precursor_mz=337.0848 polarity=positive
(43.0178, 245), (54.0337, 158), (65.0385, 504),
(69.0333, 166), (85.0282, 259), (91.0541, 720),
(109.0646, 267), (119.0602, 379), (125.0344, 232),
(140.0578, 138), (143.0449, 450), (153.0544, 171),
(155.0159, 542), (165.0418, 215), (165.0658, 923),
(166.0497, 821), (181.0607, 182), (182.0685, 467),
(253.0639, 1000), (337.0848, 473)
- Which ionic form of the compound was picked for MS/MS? [M+H]+
- Neutral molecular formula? C15H16N2O5S
- Structure, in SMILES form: c1(C(C)=O)c(NNS(=O)(=O)c2ccc(C)cc2)oc(C)cc1=O
- Instrument: Orbitrap ID-X, MSn scans merged into one pseudo-MS2
- CE: stepped or merged NCE 20/30/40/60
